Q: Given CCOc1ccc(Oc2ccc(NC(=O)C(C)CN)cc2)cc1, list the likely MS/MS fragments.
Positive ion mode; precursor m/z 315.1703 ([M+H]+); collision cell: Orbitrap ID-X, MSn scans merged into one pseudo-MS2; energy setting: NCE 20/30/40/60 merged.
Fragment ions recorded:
# Dominant (over 30%)
230.118 109.028
# Intermediate (5 to 30%)
93.057 81.033 53.039 201.079 268.133
# Minor (up to 5%)
157.065 315.171 128.062 86.060 241.122
